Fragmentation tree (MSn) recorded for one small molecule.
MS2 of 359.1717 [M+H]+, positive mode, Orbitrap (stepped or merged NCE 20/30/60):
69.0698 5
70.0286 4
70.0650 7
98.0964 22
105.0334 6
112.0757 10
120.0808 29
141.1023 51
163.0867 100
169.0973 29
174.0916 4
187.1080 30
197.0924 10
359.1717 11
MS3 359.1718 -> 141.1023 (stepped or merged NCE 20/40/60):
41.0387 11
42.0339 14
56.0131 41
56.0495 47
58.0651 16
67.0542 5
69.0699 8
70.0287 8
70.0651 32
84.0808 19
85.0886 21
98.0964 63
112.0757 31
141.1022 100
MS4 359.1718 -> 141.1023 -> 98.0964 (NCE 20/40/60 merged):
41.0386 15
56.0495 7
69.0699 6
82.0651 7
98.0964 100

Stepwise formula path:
C18H23N4O4+ -(C11H10N2O3)-> C7H13N2O+ -(CHNO)-> C6H12N+
formula: C18H22N4O4
smiles: CCC1(CC)NC(=O)N(CC(=O)Nc2ccc3c(c2)C(=O)NCC3)C1=O
